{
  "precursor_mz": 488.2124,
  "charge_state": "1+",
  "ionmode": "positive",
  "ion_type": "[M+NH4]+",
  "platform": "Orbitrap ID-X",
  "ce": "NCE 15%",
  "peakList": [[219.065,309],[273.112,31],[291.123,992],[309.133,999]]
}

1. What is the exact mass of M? 470.1788
2. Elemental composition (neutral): C22H30O11
3. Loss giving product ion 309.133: C6H13NO5
4. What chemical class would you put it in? Fatty acyl glycosides
5. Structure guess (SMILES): COc1cc2oc(=O)ccc2c(OC)c1CC(O)C(C)(C)OC1OC(CO)C(O)C(O)C1O
6. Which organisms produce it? Toddalia asiatica
